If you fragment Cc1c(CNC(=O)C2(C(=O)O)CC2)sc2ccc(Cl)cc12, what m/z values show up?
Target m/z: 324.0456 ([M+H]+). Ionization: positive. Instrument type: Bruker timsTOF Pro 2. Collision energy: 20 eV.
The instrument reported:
big peaks (30-100%):
195.003
mid-size peaks (5-30%):
69.033 113.023 135.043 142.044 142.051
small peaks (0-5%):
86.060 196.996
Collision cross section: 175.1
